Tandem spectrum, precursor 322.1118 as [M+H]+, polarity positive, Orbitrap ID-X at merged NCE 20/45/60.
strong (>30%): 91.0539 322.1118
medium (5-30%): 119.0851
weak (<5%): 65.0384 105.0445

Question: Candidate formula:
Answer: C17H15N5S
Question: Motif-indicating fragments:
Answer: 91.0539 = benzyl/tropylium
Question: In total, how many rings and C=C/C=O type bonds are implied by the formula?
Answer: 13
Question: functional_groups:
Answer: benzene ring, pyridine
Question: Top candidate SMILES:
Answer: CCC(c1ccccc1)c1nn2c(-c3ccccn3)nnc2s1
